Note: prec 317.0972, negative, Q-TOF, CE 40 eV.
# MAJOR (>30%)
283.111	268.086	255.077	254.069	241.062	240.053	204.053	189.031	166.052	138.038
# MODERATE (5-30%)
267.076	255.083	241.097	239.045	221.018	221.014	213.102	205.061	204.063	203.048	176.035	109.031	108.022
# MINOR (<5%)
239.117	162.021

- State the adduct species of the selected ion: [M-H]-
- State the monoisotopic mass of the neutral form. 318.1038
- Mass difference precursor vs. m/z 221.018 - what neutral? C3H12O3
- From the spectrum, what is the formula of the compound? C16H18N2O3S
- DBE: 9
- Translate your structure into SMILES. CN(Cc1nc2c(s1)CCCC2)C(=O)c1cc(O)cc(O)c1
